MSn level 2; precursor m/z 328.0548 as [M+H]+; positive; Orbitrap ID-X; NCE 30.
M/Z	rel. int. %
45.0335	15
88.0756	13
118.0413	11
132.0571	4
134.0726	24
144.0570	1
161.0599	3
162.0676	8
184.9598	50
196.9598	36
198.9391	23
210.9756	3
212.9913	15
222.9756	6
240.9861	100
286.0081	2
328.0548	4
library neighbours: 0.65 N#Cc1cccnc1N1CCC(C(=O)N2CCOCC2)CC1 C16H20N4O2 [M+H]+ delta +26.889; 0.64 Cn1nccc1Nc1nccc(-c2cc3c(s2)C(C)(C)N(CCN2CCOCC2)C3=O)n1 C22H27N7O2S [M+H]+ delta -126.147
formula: C14H18BrNO3
precursor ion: C14H19BrNO3+
fragments: 240.9861 C10H10BrO2+, 212.9913 C9H10BrO+, 198.9391 C7H4BrO2+, 196.9598 C8H6BrO+, 184.9598 C7H6BrO+, 134.0726 C9H10O+, 88.0756 C4H10NO+, 45.0335 C2H5O+
groups: amide; benzene ring; morpholine; aryl bromide
smiles: CCCOc1ccc(Br)cc1C(=O)N1CCOCC1
name: (5-bromo-2-propoxyphenyl)(morpholin-4-yl)methanone
